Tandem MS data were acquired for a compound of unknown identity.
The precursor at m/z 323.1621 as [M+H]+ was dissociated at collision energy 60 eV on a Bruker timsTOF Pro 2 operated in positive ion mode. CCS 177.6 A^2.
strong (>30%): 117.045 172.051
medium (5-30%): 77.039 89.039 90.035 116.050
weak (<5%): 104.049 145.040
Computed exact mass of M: 322.1542. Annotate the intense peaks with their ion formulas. 172.051 C9H6N3O+, 117.045 C7H5N2+, 116.050 C8H6N+. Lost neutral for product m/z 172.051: C8H13N3. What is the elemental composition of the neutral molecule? C17H18N6O. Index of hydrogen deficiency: 12. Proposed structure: O=C(c1cnn(-c2ccccc2)n1)N1CCCC(n2cccn2)C1.
